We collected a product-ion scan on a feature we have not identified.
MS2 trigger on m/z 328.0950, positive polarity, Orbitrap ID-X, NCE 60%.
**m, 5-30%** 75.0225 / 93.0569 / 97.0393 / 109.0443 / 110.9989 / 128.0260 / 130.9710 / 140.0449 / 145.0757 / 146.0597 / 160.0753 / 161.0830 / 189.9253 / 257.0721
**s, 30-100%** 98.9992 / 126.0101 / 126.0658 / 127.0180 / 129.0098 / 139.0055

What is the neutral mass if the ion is [M+H]+? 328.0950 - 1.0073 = 327.0877 Da.
Mass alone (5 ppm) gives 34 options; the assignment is C16H14ClN5O, error -2.9 ppm, RDBE 12.
Product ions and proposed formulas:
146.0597 C9H8NO+, loss of C7H7ClN4
110.9989 C6H4Cl+, loss of C10H11N5O
75.0225 C6H3+, loss of C10H12ClN5O
Each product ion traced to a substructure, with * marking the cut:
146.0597 *C(=O)Nc1cccc(C)c1C
110.9989 *c1ccc(Cl)cc1
75.0225 *c1ccc(*)cc1
Pretty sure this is Cc1cccc(NC(=O)c2nnn(-c3ccc(Cl)cc3)n2)c1C - formula checks out as C16H14ClN5O.
